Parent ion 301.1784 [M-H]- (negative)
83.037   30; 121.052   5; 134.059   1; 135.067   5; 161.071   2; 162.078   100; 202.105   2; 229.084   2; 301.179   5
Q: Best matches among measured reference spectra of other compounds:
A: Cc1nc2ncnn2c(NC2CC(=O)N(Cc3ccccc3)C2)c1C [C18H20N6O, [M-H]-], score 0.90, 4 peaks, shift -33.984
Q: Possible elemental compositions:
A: C7H24ClFN10 (-0.4 ppm), C15H22N6O (+0.6 ppm), C14H27ClN4O (-5.5 ppm); 16 CHNOPSFCl formulas within 10 ppm
Q: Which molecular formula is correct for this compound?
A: C15H22N6O
Q: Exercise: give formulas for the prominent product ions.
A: 162.078 C7H8N5-, 135.067 C6H7N4-, 121.052 C5H5N4-
Q: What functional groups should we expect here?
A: lactam; pyrimidine
Q: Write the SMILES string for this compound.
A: CCc1cc(NC2CC(=O)N(C(C)(C)C)C2)n2ncnc2n1
Q: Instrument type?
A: Bruker timsTOF Pro 2
Q: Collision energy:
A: 40 eV
Q: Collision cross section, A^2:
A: 181.2
